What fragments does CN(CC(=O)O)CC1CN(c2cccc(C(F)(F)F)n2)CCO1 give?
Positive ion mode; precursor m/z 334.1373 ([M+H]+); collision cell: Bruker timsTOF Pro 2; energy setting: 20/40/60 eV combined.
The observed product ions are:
334.1380 100, 189.0638 70, 245.0901 43, 169.0575 19, 146.0217 17, 201.0637 17, 175.0482 12, 128.0310 10, 142.0465 9, 219.0744 9, 155.0421 8, 102.0553 8, 128.0711 7, 149.0514 5, 74.0607 5, 203.0795 4
Ion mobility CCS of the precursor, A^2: 162.5
